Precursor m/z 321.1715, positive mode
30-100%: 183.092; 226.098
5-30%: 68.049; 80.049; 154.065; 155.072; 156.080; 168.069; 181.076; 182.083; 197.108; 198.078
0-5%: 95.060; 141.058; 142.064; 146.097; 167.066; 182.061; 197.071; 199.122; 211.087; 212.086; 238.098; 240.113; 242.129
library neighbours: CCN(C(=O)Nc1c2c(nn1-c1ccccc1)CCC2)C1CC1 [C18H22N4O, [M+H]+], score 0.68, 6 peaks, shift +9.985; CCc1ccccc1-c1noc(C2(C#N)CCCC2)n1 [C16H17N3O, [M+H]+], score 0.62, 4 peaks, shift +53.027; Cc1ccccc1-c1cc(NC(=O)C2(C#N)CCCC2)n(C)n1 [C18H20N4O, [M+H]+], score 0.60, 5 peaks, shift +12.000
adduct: [M+H]+
formula: C19H20N4O
fragments: 226.098 C13H12N3O+, 183.092 C12H11N2+, 168.069 C11H8N2+
smiles: CN(C)c1ccc(-c2cncc(C(=O)NCc3ccc[nH]3)c2)cc1
instrument: Bruker timsTOF Pro 2
collision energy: 60 eV
ccs: 189.4
